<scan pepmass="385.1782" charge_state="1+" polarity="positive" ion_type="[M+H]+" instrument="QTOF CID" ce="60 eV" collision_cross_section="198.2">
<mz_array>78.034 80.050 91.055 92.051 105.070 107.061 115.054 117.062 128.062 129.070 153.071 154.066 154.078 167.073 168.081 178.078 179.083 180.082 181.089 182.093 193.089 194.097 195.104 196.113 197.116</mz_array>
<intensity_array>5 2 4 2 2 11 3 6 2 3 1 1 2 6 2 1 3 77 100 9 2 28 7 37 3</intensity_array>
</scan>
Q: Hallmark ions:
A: 91.055 = benzyl/tropylium
Q: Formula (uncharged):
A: C22H20N6O
Q: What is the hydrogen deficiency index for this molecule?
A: 16
Q: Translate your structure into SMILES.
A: Cc1ccc(CC(NC(=O)c2ccc(-n3ccnc3)nn2)c2ccccn2)cc1
